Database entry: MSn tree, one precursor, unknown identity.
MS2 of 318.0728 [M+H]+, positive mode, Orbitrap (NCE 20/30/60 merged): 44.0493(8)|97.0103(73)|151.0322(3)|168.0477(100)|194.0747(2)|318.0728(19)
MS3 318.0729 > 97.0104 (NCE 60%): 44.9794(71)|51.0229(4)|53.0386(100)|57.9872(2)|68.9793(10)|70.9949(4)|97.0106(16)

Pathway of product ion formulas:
C15H16N3OS2+ -(C10H11N3OS)-> C5H5S+
Formula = C15H15N3OS2
Smiles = O=C(Cc1cccs1)NCCn1ccc(-c2ccsc2)n1
